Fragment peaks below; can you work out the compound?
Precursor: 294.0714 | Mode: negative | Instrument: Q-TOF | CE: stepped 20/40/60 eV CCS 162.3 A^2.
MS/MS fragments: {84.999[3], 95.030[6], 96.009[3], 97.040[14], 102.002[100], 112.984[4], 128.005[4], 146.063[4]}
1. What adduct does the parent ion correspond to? [M-H]-
2. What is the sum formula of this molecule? C13H14FN3O2S
3. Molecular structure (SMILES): Cc1noc(CSCC(=O)NCc2ccccc2F)n1
4. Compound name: N-[(2-fluorophenyl)methyl]-2-{[(3-methyl-1,2,4-oxadiazol-5-yl)methyl]sulfanyl}acetamide
